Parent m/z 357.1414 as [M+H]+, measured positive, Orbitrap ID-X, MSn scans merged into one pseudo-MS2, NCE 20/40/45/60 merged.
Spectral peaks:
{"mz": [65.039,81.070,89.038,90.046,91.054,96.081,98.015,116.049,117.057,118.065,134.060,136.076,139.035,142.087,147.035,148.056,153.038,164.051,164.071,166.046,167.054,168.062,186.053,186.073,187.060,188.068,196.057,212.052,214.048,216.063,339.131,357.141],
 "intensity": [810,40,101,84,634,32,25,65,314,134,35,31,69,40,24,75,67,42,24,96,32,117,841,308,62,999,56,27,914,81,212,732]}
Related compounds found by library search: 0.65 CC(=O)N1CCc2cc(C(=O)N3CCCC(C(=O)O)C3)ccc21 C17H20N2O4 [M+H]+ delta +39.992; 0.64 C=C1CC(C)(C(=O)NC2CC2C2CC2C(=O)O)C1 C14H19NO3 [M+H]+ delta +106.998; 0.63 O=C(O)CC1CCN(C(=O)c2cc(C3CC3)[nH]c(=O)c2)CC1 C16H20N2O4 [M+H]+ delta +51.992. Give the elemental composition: C17H19F3N2O3. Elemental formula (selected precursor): C17H20F3N2O3+. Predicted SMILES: C1CCN(C(=O)c2cc(C3CC3)nc(C(F)(F)F)c2)CC1CC(=O)O.
